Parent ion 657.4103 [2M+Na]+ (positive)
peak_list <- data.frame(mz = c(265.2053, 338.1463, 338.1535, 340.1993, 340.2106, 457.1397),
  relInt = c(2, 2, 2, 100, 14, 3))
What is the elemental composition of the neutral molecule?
C18H27N3O2
What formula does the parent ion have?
C36H54N6NaO4+
Instrument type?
Bruker timsTOF Pro 2
Collision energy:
20/40/60 eV combined
CCS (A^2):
267.0
